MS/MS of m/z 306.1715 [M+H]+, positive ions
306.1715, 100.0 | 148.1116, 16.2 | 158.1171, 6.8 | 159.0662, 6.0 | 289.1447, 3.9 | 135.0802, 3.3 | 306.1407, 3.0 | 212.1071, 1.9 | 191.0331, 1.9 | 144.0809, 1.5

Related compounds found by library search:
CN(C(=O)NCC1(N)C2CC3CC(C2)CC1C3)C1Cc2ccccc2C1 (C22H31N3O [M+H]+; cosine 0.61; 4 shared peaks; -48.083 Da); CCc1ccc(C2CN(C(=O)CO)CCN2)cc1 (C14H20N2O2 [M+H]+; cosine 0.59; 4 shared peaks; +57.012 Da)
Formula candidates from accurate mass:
C18H19N5 (+0.6 ppm), C10H23N7O2S (+2.7 ppm), C17H23NO4 (+5.0 ppm); 8 CHNOPSFCl formulas within 5 ppm
What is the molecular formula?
C18H19N5
What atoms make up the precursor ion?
C18H20N5+
Give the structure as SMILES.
CC(C)c1ccc(C2N=C(N)Nc3nc4ccccc4n32)cc1
Which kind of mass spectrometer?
Orbitrap ID-X
Energy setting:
NCE 20%
